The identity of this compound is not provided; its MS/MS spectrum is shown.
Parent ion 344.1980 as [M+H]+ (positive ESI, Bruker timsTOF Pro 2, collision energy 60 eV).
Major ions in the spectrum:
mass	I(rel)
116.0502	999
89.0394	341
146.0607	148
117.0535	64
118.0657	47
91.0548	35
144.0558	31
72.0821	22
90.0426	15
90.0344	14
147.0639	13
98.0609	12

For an [M+H]+ ion, the uncharged species has mass 344.1980 - 1.0073 = 343.1907 Da.
Elemental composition C19H25N3O3 (+3.3 ppm, RDBE 9), picked from 39 formulas within 10 ppm.
Fragment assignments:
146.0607 C9H8NO+, loss of C10H18N2O2
118.0657 C8H8N+, loss of C11H18N2O3
116.0502 C8H6N+, loss of C11H20N2O3
91.0548 C7H7+, loss of C12H19N3O3; benzyl/tropylium
89.0394 C7H5+, loss of C12H21N3O3
We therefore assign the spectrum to c1c(C#N)ccc(OC)c1CN1CCCC(O)(C(=O)N2CCCC2)C1, a compound of formula C19H25N3O3.
